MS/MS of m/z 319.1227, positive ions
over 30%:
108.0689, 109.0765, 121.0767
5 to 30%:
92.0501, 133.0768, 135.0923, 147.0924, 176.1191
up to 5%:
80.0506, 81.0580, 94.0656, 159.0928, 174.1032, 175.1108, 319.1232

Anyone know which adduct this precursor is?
[M+H]+
Formula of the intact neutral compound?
C15H18N4O2S
Structural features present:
sulfonamide; pyridine; piperazine
Structure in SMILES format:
c1cncc(S(=O)(=O)N2CCN(c3cccc(C)n3)CC2)c1
Instrument:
Bruker timsTOF Pro 2
CE:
40 eV
Collision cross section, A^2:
169.3
